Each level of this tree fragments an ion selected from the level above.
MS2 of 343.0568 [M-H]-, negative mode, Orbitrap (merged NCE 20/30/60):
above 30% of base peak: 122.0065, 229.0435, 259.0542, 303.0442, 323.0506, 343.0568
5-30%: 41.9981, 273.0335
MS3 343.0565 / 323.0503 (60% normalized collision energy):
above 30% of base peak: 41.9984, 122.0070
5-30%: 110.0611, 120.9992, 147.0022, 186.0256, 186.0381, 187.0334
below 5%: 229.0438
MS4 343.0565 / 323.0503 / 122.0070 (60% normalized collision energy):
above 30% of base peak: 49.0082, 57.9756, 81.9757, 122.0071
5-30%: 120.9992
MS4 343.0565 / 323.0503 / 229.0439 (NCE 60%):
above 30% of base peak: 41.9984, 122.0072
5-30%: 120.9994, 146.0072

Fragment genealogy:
C14H13F2N2O4S-, minus FH gives C14H12FN2O4S-, minus C8H8FNO4 gives C6H4NS-
C14H13F2N2O4S-, minus FH gives C14H12FN2O4S-, minus C2H3FO3 gives C12H9N2OS-
{"formula": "C14H14F2N2O4S", "smiles": "C1COCCC(F)(F)C1NC(=O)c1cc2sc(C(=O)O)cc2[nH]1"}
